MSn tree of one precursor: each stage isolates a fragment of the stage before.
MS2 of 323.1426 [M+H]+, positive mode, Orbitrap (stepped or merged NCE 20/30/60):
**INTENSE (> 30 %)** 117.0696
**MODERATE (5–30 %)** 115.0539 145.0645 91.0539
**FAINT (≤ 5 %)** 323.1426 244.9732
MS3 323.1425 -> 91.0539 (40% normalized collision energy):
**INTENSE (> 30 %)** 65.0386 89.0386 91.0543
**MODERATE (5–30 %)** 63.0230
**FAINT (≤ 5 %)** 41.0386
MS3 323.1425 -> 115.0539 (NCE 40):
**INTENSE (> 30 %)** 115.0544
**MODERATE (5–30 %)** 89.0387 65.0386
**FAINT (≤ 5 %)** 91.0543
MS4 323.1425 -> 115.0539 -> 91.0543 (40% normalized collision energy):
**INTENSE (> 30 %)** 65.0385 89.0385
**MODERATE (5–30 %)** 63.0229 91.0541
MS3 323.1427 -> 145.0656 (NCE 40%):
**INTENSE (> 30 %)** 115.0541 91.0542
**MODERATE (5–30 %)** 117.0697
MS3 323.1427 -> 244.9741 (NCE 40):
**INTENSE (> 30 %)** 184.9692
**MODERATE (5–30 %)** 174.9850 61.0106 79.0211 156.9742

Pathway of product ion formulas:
C16H23N2O3S+ -(C9H16N2O3S)-> C7H7+
C16H23N2O3S+ -(C7H16N2O3S)-> C9H7+ -(C2)-> C7H7+
C16H23N2O3S+ -(C6H14N2O2S)-> C10H9O+
{"formula": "C16H22N2O3S", "smiles": "C1(C(=O)N2CCN(S(=O)(=O)CC)CC2)(c2ccccc2)CC1"}
